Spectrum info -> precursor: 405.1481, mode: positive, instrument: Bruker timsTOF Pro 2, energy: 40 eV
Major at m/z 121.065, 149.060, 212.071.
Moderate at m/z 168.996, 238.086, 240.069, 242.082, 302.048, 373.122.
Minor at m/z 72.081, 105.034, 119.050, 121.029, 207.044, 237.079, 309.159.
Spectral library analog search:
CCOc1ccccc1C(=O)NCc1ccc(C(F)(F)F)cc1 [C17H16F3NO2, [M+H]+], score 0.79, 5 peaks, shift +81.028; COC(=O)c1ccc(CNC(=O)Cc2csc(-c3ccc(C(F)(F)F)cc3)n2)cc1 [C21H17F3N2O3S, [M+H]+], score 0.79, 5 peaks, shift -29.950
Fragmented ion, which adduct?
[M+H]+
Candidate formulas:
C20H24N2O5S (+0.6 ppm), C13H27ClF2N6S2 (+3.2 ppm), C12H25FN4O8S (+7.7 ppm), C12H27Cl2FN8S (-8.0 ppm), C13H24ClF3N6OS (+8.7 ppm); 159 CHNOPSFCl formulas within 10 ppm
Molecular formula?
C20H24N2O5S
Note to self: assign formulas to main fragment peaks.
373.122 C19H21N2O4S+; 302.048 C15H12NO4S+; 240.069 C11H14NO3S+; 238.086 C15H12NO2+; 168.996 C7H5O3S+; 149.060 C9H9O2+; 121.065 C8H9O+; 105.034 C7H5O+
Peaks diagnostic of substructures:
105.034 = benzoyl
Write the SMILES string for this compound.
CCN(CC)S(=O)(=O)c1cccc(C(=O)NCc2ccc(C(=O)OC)cc2)c1
